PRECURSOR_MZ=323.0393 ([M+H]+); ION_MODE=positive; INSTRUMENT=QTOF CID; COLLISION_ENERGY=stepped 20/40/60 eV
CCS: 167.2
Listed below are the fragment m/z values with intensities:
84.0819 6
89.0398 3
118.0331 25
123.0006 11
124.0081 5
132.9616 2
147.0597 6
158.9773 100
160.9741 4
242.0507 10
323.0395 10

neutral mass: 322.0310
precursor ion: C12H17Cl2N2O2S+
fragments: 147.0597 C5H11N2OS+; 124.0081 C7H5Cl+; 118.0331 C4H8NOS+; 84.0819 C5H10N+
formula: C12H16Cl2N2O2S
rdbe: 5
groups: primary amine, sulfonamide, benzene ring, pyrrolidine, aryl chloride
smiles: NCC1CCCN1S(=O)(=O)Cc1ccc(Cl)c(Cl)c1
